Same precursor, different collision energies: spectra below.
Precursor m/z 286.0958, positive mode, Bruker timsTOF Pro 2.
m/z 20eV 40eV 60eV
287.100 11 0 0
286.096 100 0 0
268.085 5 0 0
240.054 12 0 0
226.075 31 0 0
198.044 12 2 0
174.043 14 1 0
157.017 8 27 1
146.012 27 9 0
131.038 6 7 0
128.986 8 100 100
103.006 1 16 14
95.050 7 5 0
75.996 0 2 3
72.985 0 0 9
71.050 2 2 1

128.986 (C4H2ClN2O+) becomes the base peak at high energy, while 286.096 (C12H17ClN3O3+) holds that role at low energy.
ADDUCT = [M+H]+
FORMULA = C12H16ClN3O3
SMILES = CCn1ncc(Cl)c1C(=O)NC1(CC(=O)O)CCC1
